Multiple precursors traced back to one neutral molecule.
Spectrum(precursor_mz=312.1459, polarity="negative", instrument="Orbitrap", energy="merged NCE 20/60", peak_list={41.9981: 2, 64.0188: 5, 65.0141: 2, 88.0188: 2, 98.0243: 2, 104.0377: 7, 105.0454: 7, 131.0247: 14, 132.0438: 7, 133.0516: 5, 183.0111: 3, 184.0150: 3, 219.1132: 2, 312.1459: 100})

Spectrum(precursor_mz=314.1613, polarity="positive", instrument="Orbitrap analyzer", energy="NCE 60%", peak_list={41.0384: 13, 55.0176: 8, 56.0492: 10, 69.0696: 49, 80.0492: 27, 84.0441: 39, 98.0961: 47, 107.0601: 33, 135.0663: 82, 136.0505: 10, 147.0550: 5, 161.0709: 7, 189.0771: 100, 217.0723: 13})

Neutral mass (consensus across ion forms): 313.1532 from 312.1459 as [M-H]-; 313.1540 from 314.1613 as [M+H]+
Question: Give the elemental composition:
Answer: C16H19N5O2
Question: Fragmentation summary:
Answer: from the [M+H]+ precursor, 189.0771 C9H9N4O+, 135.0663 C6H7N4+, 98.0961 C6H12N+, 84.0441 C4H6NO+, 69.0696 C5H9+
Question: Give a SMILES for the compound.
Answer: O=C(Nc1ccc2n[nH]nc2c1)C1CC(=O)N(C2CCCC2)C1
